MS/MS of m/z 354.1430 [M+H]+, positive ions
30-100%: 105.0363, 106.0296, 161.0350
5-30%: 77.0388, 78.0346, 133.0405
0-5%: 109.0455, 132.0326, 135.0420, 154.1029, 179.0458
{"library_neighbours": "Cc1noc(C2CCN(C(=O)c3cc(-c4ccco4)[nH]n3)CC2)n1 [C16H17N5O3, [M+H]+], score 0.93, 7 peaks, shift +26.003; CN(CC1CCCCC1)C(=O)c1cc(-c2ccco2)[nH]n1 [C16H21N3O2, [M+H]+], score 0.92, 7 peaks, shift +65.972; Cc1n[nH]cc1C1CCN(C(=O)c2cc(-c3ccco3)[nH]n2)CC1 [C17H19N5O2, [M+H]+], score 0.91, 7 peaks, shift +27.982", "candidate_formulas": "C14H19F4N3O3 (-1.5 ppm), C17H18F3N3O2 (+1.7 ppm), C19H25ClFNS (-6.5 ppm), C14H22F3N3O2S (-7.8 ppm); 70 CHNOPSFCl formulas within 10 ppm", "formula": "C17H18F3N3O2", "precursor_ion": "C17H19F3N3O2+", "smiles": "O=C(c1cc(-c2ccco2)[nH]n1)N1CCC(C(F)(F)F)C2(CCC2)C1", "instrument": "Bruker timsTOF Pro 2", "collision_energy": "60 eV", "ccs": "176.5"}
